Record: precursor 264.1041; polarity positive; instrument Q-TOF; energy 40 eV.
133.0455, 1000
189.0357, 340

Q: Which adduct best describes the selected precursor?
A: [M+H]+
Q: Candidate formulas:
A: C14H14FNO3 (+4.0 ppm), C12H16F3NS (+4.8 ppm), C10H13N7S (+5.7 ppm), C9H15ClFN5O (+7.3 ppm), C11H18FNO3S (-8.8 ppm); 20 CHNOPSFCl formulas within 10 ppm
Q: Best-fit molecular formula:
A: C14H14FNO3
Q: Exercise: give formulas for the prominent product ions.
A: 189.0357 C11H6FO2+, 133.0455 C9H6F+
Q: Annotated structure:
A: CC(CO)NC(=O)c1ccc(-c2ccccc2F)o1
